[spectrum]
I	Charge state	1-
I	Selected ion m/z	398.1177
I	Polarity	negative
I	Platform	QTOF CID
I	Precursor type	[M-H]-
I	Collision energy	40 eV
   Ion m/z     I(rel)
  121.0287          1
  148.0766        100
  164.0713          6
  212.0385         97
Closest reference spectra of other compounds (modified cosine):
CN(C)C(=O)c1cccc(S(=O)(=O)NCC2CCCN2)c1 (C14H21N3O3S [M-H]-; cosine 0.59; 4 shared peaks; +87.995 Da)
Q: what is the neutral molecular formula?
C20H21N3O4S
What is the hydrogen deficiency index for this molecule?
12
Propose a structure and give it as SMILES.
CCc1cc(=O)c2cc(NS(=O)(=O)c3cccc(C(=O)N(C)C)c3)ccc2[nH]1
